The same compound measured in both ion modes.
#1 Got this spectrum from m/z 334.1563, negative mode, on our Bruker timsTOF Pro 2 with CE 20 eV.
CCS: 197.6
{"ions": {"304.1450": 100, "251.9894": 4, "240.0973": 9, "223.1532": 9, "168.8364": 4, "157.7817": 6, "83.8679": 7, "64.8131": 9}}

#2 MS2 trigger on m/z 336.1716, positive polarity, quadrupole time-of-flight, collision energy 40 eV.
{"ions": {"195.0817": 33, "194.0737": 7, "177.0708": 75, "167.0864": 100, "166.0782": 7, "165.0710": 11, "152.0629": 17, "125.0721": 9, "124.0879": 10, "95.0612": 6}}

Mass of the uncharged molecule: 335.1636 from 334.1563 as [M-H]-, 335.1643 from 336.1716 as [M+H]+.
formula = C20H21N3O2
name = rac-(1R,2R)-N-[2-hydroxy-1-(1-methyl-1H-pyrazol-5-yl)ethyl]-2-(naphthalen-2-yl)cyclopropane-1-carboxamide
smiles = Cn1nccc1C(CO)NC(=O)C1CC1c1ccc2ccccc2c1
